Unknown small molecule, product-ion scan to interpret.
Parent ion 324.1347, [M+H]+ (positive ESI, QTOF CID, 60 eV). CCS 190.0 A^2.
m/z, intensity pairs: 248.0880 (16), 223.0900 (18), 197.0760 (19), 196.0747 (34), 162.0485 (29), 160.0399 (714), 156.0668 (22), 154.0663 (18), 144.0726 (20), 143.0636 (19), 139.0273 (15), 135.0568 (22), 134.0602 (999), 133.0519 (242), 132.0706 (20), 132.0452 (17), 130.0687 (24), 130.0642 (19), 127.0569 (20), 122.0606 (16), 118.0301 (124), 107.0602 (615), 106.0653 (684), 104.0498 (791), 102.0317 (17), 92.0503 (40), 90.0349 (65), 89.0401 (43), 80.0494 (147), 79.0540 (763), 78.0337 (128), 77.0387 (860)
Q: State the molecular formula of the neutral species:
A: C18H17N3O3
Q: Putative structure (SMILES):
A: CCC(=O)Nc1ccc(NC(=O)c2cc3nc(C)ccc3o2)cc1
